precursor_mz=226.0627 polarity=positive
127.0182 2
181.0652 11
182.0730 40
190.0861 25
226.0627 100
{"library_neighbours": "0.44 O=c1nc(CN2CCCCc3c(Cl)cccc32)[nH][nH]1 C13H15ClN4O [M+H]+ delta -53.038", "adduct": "[M+H]+", "formula": "C11H12ClNO2", "precursor_ion": "C11H13ClNO2+", "smiles": "CC1(C)C(C(=O)O)C1c1ccncc1Cl", "instrument": "Orbitrap ID-X", "collision_energy": "NCE 20%"}
